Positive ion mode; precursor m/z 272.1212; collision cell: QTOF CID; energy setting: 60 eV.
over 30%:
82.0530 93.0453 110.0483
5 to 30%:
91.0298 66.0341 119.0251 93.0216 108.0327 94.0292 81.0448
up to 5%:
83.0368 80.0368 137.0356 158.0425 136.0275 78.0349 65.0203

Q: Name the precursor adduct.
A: [M+H]+
Q: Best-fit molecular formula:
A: C12H15F2N3O2
Q: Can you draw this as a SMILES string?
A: O=C(NCC1CC1)Nc1cccc(OCC(F)F)n1
